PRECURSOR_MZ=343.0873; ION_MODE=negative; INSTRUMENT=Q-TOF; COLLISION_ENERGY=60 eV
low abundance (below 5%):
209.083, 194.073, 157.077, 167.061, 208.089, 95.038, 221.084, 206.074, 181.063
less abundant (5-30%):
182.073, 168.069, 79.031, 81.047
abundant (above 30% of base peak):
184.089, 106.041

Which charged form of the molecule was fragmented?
[M-H]-
Possible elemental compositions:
C15H24Cl2F2S (+0.6 ppm), C16H16N4O3S (+0.8 ppm), C14H23Cl2FO4 (-3.4 ppm), C9H10F6N8 (+3.8 ppm), C16H21FO3S2 (+8.6 ppm); 93 CHNOPSFCl formulas within 10 ppm
Molecular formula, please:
C16H16N4O3S
Interpreted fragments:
184.089 C11H10N3-; 182.073 C11H8N3-; 106.041 C5H4N3-
Detected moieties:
sulfonamide, benzene ring, pyrimidine
Any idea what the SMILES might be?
Cc1cnc(NS(=O)(=O)c2c(C)noc2C)nc1-c1ccccc1
